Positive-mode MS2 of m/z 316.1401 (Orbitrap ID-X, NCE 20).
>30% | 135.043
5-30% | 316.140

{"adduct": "[M+H]+", "candidate_formulas": "C15H25NO2S2 (+0.5 ppm), C15H17N5O3 (-1.0 ppm), C15H20ClF2N3 (+4.6 ppm); 19 CHNOPSFCl formulas within 5 ppm", "formula": "C15H17N5O3", "fragments": "135.043 C8H7O2+", "smiles": "O=c1nc(N2CCN(Cc3ccc4c(c3)OCO4)CC2)cn[nH]1"}
